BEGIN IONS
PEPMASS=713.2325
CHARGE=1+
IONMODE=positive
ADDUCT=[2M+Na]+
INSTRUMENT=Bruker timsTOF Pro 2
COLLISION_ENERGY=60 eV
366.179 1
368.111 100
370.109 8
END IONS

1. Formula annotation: C16H21F2NO3S
